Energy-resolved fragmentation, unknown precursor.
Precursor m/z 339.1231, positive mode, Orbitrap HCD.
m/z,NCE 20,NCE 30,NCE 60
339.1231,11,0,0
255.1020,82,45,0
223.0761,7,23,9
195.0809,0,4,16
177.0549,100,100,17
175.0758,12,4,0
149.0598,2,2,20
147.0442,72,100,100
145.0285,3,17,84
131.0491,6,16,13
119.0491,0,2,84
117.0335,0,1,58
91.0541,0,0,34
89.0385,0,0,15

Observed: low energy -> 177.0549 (C10H9O3+) base peak; high energy -> 147.0442 (C9H7O2+) base peak.
1. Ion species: [M+H]+
2. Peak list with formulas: 195.0809 C14H11O+; 177.0549 C10H9O3+; 175.0758 C11H11O2+; 149.0598 C9H9O2+; 147.0442 C9H7O2+; 145.0285 C9H5O2+; 131.0491 C9H7O+; 119.0491 C8H7O+
3. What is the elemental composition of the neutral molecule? C20H18O5
4. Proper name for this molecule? Demethoxycurcumin
5. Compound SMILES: COc1cc(C=CC(=O)CC(=O)C=Cc2ccc(O)cc2)ccc1O
6. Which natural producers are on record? Curcuma longa, Etlingera elatior and 10 more
